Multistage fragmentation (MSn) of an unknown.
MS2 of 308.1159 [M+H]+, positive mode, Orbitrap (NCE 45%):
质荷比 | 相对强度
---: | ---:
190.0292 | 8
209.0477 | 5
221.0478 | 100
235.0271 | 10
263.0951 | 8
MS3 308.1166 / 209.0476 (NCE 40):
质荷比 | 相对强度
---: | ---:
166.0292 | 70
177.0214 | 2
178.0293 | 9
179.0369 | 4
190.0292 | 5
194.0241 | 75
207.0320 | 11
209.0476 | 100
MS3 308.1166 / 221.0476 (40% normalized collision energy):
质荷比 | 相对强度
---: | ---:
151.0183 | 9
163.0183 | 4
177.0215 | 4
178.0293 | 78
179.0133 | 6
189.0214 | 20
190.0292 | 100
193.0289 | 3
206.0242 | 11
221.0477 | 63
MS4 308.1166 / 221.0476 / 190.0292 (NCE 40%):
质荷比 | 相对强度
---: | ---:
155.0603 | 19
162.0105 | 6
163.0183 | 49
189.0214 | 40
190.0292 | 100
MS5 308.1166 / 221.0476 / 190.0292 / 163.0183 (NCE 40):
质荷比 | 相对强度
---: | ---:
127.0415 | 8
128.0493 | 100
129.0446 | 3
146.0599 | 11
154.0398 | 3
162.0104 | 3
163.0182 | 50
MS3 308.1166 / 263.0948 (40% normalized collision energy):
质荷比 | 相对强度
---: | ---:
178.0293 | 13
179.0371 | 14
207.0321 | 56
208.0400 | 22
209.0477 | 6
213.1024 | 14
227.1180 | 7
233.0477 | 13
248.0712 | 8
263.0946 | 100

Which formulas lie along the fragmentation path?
C15H19ClN3O2+, minus C5H9NO gives C10H10ClN2O+
C15H19ClN3O2+, minus C4H9NO gives C11H10ClN2O+, minus CH3O gives C10H7ClN2+, minus CHN gives C9H6ClN+
C15H19ClN3O2+, minus CH3NO gives C14H16ClN2O+
- Formula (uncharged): C15H18ClN3O2
- Predicted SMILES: COc1ccc2ncc(Cl)c(NCC(C)(C)C(N)=O)c2c1
